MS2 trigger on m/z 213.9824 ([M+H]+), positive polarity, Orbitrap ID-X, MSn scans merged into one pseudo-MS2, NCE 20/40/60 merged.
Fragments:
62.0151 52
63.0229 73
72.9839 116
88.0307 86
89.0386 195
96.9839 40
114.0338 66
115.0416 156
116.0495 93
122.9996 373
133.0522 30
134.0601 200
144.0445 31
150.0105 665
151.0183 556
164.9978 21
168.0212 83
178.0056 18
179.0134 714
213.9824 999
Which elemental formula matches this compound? C9H5Cl2NO. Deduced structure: Oc1c(Cl)cc(Cl)c2cccnc12. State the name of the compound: chloroxine.
